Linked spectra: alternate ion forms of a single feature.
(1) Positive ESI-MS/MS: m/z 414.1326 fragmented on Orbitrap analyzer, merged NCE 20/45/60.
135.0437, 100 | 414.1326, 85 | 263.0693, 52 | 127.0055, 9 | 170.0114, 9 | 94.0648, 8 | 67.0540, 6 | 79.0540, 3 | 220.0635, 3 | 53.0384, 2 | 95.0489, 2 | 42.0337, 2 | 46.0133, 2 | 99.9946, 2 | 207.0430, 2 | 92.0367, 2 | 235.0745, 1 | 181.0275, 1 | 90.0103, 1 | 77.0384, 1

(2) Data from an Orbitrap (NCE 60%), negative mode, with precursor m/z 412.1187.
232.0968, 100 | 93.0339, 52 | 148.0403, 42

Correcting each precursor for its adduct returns 413.1253 from 414.1326 as [M+H]+, 413.1260 from 412.1187 as [M-H]-.
FORMULA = C20H20ClN5O3
FRAGMENTS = from the [M+H]+ precursor, 263.0693 C12H12ClN4O+, 135.0437 C8H7O2+, 94.0648 C6H8N+, 79.0540 C6H7+, 67.0540 C5H7+
SMILES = O=C(NCc1ccc2c(c1)OCO2)C1CCCN(c2nnc3c(Cl)cccn23)C1
NAME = N-[(2H-1,3-BENZODIOXOL-5-YL)METHYL]-1-{8-CHLORO-[1,2,4]TRIAZOLO[4,3-A]PYRIDIN-3-YL}PIPERIDINE-3-CARBOXAMIDE
